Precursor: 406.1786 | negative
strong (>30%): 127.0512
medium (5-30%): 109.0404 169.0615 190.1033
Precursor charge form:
[M+HCOO]-
What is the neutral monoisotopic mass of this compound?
361.1802
State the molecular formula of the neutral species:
C19H24FN3O3
Q: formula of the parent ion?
C20H25FN3O5-
Please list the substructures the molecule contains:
amide, benzene ring, aryl fluoride
Write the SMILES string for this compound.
CC(=O)NC(CCC(N)=O)C(=O)N1CC2(CCCC2)c2c(F)cccc21
Proper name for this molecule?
4-acetamido-5-{4'-fluoro-1',2'-dihydrospiro[cyclopentane-1,3'-indol]-1'-yl}-5-oxopentanamide
Instrument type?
Bruker timsTOF Pro 2
CE:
40 eV
Collision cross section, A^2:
192.3
